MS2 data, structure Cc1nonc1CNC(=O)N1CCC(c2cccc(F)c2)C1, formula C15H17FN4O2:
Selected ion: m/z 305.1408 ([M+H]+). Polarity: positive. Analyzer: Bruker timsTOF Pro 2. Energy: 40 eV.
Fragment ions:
'149.0766' '1000'; '109.0452' '565'; '129.0705' '108'; '147.0610' '95'; '134.0532' '85'; '164.0873' '37'; '121.0453' '32'; '166.1031' '21'
Collision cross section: 173.3
